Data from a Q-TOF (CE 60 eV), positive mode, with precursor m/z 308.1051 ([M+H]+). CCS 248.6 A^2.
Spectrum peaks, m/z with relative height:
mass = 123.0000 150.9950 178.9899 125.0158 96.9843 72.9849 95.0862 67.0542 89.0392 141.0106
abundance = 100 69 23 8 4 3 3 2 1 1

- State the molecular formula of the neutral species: C16H18ClNO3
- Annotated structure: O=C(NCCC1(CO)CCC1)c1ccc(Cl)c2occc12
